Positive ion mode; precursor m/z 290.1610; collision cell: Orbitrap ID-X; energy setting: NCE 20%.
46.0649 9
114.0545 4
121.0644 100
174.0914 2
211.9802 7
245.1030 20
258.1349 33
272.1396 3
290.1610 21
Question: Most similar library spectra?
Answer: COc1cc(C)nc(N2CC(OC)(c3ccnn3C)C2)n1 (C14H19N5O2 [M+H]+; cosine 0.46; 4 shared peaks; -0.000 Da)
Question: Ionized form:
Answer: [M+H]+
Question: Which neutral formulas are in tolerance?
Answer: C14H19N5O2 (-0.5 ppm), C11H23ClF3N3 (+1.6 ppm), C9H19F4N5O (+4.0 ppm), C13H23NO6 (+4.1 ppm); 8 CHNOPSFCl formulas within 5 ppm
Question: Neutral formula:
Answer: C14H19N5O2
Question: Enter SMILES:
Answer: COc1ccccc1Cn1cc(CNC(=O)N(C)C)nn1
